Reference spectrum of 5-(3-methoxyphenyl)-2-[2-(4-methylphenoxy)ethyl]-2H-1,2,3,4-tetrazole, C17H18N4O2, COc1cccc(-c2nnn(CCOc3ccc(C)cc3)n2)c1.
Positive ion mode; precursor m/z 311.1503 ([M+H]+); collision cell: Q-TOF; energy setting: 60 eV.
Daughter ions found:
| m/z | rel. int. | ion |
|---|---|---|
| 134.0602 | 7 |  |
| 120.0552 | 5 |  |
| 119.0369 | 2 |  |
| 115.0547 | 16 | C9H7+ |
| 108.0570 | 4 |  |
| 107.0857 | 3 | C8H11+ |
| 107.0495 | 3 | C7H7O+ |
| 105.0701 | 10 | C8H9+ |
| 91.0543 | 100 | C7H7+ |
| 79.0541 | 8 | C6H7+ |
| 77.0387 | 19 | C6H5+ |
| 65.0387 | 11 | C5H5+ |
